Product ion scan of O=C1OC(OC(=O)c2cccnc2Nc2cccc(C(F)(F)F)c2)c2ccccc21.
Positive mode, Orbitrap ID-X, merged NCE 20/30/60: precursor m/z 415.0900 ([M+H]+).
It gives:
abundant [above 30% of base peak]: m/z 133.028 [C8H5O2+]
less abundant [5-30%]: m/z 105.033 [C7H5O+],95.049 [C6H7O+]
low abundance [below 5%]: m/z 415.090 [C21H14F3N2O4+],265.058 [C13H8F3N2O+],77.038 [C6H5+]
